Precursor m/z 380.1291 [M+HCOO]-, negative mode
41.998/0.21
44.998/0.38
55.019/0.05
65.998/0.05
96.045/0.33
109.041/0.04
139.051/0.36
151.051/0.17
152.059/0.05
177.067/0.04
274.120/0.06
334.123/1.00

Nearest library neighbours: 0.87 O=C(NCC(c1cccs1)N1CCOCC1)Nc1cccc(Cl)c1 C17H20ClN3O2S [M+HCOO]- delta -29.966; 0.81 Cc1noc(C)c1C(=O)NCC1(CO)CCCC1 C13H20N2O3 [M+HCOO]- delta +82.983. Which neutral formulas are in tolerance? C16H18F5NO (+0.1 ppm), C8H23ClFN7O2S (+0.7 ppm), C16H21N3O3S (+1.6 ppm), C13H25ClF3NOS (+3.4 ppm); 30 CHNOPSFCl formulas within 5 ppm. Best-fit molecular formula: C16H21N3O3S. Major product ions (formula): 334.123 C16H20N3O3S-, 139.051 C6H7N2O2-, 96.045 C5H6NO-. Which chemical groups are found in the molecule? amide, tertiary amine, thioether, furan. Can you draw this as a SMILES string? Cc1noc(C)c1C(=O)NCC(c1ccoc1)N1CCSCC1. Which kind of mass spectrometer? Orbitrap ID-X, MSn scans merged into one pseudo-MS2. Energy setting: merged NCE 15/20/40/60.
